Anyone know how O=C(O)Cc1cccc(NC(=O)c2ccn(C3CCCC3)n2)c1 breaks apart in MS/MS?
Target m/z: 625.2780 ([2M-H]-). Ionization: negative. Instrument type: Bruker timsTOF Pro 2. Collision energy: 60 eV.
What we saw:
- >30%: 106.0660 [C7H8N-]; 161.0716 [C9H9N2O-]; 200.0822 [C11H10N3O-]; 268.1450 [C16H18N3O-]
- 5-30%: 108.0820 [C7H10N-]; 133.0757 [C8H9N2-]
- <5%: 135.0917 [C8H11N2-]
Ion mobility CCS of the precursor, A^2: 243.0
